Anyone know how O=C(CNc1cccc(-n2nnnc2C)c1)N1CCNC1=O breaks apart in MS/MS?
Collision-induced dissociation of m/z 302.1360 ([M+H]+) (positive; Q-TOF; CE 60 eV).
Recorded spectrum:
{132.068 100; 131.061 80; 92.050 28; 160.088 23; 146.072 21; 104.050 18; 147.079 15; 119.061 13}
Ion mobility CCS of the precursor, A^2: 174.2
